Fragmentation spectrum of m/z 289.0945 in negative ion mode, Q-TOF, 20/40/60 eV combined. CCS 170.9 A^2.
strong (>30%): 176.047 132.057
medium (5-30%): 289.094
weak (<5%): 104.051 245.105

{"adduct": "[M-H]-", "neutral_losses": "CO2 (carbon dioxide) to 245.105", "formula": "C13H14N4O4", "smiles": "Cn1nnc2cc(C(=O)N3CCOCC3C(=O)O)ccc21"}
